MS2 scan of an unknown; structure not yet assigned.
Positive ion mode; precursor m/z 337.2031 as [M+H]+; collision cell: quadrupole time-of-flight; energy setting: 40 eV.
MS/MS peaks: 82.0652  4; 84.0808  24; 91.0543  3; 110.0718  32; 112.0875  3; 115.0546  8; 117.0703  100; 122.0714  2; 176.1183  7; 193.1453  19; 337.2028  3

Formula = C20H24N4O
Smiles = Cc1ccc(NC2CCN(C(=O)C3CCc4ccccc43)CC2)nn1
